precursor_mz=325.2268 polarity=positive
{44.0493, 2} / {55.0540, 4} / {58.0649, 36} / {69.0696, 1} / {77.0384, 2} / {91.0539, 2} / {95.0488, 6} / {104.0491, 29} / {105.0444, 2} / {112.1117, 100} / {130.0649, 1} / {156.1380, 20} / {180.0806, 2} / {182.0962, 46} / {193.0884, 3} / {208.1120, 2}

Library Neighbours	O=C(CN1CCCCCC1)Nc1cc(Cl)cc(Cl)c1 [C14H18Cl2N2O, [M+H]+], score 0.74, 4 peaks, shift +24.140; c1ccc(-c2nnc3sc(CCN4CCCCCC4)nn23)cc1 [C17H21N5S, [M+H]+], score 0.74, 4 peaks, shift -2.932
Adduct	[M+H]+
Formula	C21H28N2O
Smiles	c1(N(CC(O)CN2CCCCCC2)c2ccccc2)ccccc1
Name	1-(1-azepanyl)-3-(diphenylamino)-2-propanol
Instrument	Orbitrap ID-X
Collision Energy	NCE 60%
